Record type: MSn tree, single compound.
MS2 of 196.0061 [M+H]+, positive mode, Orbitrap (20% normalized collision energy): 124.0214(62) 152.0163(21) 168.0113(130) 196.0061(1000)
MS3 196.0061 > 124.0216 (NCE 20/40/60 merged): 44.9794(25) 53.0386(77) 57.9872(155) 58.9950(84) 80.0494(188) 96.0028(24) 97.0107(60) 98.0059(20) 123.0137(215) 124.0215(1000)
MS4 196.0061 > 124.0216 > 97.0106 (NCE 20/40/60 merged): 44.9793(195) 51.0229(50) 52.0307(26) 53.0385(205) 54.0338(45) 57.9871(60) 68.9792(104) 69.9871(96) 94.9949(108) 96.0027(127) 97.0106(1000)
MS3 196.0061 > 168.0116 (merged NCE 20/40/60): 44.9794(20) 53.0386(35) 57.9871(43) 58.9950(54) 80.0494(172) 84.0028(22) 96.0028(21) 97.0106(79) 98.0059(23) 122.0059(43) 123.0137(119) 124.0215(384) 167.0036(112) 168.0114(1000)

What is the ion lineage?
C8H6NO3S+ -(C2O3)-> C6H6NS+ -(CHN)-> C5H5S+
C8H6NO3S+ -(CO)-> C7H6NO2S+
Formula: C8H5NO3S
Smiles: O=C(O)c1cnc(-c2ccoc2)s1
